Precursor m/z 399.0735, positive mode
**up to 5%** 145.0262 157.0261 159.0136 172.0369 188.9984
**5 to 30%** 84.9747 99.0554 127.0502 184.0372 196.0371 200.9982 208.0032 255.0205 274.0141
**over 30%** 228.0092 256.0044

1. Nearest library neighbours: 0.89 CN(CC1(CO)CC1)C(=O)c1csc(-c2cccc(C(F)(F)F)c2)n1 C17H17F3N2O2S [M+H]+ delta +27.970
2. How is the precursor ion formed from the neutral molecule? [M+H]+
3. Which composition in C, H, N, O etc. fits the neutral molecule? C16H13F3N4O3S
4. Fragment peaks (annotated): 256.0044 C11H5F3NOS+; 145.0262 C7H4F3+; 127.0502 C5H7N2O2+; 99.0554 C4H7N2O+
5. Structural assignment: O=C(NCCN1C(=O)CNC1=O)c1csc(-c2cccc(C(F)(F)F)c2)n1
6. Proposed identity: N-[2-(2,5-dioxoimidazolidin-1-yl)ethyl]-2-[3-(trifluoromethyl)phenyl]-1,3-thiazole-4-carboxamide
7. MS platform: Bruker timsTOF Pro 2
8. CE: 60 eV
9. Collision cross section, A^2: 191.8
